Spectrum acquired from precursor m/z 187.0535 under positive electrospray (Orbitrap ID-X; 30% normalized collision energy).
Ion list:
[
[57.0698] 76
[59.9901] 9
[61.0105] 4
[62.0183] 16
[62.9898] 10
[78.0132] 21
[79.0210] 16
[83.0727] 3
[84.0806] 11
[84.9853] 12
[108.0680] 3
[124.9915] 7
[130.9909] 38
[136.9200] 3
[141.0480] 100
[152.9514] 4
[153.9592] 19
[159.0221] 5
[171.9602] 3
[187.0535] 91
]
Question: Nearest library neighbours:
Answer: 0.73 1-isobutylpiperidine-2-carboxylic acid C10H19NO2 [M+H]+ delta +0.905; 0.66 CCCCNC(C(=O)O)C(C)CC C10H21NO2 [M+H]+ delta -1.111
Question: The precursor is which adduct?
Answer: [M+H]+
Question: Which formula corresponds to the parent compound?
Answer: C7H10N2O2S
Question: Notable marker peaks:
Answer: 57.0698 = butyl cation
Question: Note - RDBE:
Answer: 4
Question: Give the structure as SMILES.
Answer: CC(C)(C)c1nnc(C(=O)O)s1
